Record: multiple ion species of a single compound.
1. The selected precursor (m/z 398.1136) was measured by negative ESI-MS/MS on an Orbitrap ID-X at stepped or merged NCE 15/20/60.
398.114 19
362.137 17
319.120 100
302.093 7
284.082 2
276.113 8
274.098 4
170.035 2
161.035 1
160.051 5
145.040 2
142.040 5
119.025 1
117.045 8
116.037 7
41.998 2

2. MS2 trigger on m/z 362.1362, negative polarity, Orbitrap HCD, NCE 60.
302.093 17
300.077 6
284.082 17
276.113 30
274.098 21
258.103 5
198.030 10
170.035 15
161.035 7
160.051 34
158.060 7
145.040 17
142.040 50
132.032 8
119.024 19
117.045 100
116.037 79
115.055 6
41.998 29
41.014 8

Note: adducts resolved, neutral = 363.1442 from 398.1136 as [M+Cl]-, 363.1435 from 362.1362 as [M-H]-.
Q: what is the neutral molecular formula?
C18H17N7O2
Identify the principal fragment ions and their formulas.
from the [M-H]- precursor, 158.060 C10H8NO-; 145.040 C8H5N2O-; 115.055 C9H7-; 41.998 CNO-; 41.014 CHN2-
Connectivity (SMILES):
NC(=O)C1Cc2ccccc2CN1C(=O)c1cccc(-n2nnnc2N)c1
